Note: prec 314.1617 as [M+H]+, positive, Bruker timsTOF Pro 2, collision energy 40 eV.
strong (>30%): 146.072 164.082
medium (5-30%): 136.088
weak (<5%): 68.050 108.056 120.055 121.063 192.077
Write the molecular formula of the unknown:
C16H19N5O2
Best-matching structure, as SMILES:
O=C(NCc1ccc(C)cn1)C1CC(O)CN1c1ccncn1
